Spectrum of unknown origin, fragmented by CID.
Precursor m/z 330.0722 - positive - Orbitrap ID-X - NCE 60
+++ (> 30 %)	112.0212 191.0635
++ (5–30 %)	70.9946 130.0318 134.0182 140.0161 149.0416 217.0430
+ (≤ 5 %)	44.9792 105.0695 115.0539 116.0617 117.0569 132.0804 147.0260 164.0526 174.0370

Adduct [M+H]+ -> M = 330.0722 - 1.0073 = 329.0649 Da
Tolerance 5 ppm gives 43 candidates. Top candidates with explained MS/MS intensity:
C13H13F2N3O3S +1.1 ppm, 100%
C16H15N3OS2 -2.2 ppm, 100%
C8H14ClF2N7OS +3.7 ppm, 100%
C16H12FN3O2S +4.6 ppm, 100%
Tied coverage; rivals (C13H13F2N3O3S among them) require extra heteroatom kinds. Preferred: C16H15N3OS2, -2.2 ppm, RDBE 11.
Product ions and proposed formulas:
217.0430 C11H9N2OS+, loss of C5H7NS
191.0635 C10H11N2S+, loss of C6H5NOS
140.0161 C6H6NOS+, loss of C10H10N2S
112.0212 C5H6NS+, loss of C11H10N2OS
Fragment-to-structure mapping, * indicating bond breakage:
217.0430 *C(=O)Nc1nc(-c2ccccc2)c(C)s1
191.0635 *Nc1nc(-c2ccccc2)c(C)s1
140.0161 *C(=O)Cc1csc(C)n1
112.0212 *Cc1csc(C)n1
On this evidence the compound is 2-(2-METHYL-1,3-THIAZOL-4-YL)-N-(5-METHYL-4-PHENYL-1,3-THIAZOL-2-YL)ACETAMIDE (C16H15N3OS2), SMILES Cc1nc(CC(=O)Nc2nc(-c3ccccc3)c(C)s2)cs1.
